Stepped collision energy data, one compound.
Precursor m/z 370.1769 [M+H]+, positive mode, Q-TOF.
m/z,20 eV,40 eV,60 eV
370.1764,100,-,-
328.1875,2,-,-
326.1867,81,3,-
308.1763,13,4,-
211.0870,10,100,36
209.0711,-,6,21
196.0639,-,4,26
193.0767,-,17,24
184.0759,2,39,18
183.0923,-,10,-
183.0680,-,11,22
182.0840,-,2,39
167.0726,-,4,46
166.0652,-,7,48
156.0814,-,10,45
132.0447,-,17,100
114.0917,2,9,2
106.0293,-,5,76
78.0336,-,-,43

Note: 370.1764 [C20H24N3O4+] is the top peak at low CE, replaced by 132.0447 [C8H6NO+] once the energy is high.
Fragments: 326.1867 C19H24N3O2+, 308.1763 C19H22N3O+, 211.0870 C13H11N2O+, 209.0711 C13H9N2O+, 196.0639 C12H8N2O+, 193.0767 C13H9N2+, 184.0759 C12H10NO+, 183.0680 C12H9NO+
Formula: C20H23N3O4
Name: 5-[(3-{[4-(hydroxymethyl)piperidin-1-yl]methyl}phenyl)carbamoyl]pyridine-2-carboxylic acid
Smiles: O=C(Nc1cccc(CN2CCC(CO)CC2)c1)c1ccc(C(=O)O)nc1
